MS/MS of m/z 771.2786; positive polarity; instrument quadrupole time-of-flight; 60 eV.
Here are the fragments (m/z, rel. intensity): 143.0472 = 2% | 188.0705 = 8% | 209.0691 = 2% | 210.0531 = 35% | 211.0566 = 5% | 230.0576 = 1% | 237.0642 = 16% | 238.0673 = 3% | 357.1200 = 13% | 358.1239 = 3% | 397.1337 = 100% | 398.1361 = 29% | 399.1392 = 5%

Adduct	[2M+Na]+
Formula	C20H20F2N2O3
Rdbe	11
Smiles	CC(NC(=O)c1ccccc1N1CCCC1=O)c1ccccc1OC(F)F
